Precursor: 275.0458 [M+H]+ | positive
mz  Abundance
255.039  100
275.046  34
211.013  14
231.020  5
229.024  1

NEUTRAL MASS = 274.0388
CANDIDATE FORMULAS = C11H9F3N2OS (-0.9 ppm), C7H8FN6O3P (+2.1 ppm), C16H6N2O3 (+2.5 ppm), C13H13ClF2S (-3.4 ppm); 24 CHNOPSFCl formulas within 5 ppm
FORMULA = C11H9F3N2OS
FRAGMENTS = 255.039 C11H9F2N2OS+, 231.020 C9H6F3N2S+, 211.013 C9H5F2N2S+
SMILES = OC1CN(c2nc3c(C(F)(F)F)cccc3s2)C1
NAME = 1-(4-(trifluoromethyl)benzo[d]thiazol-2-yl)azetidin-3-ol
INSTRUMENT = Orbitrap ID-X
COLLISION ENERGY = NCE 30%
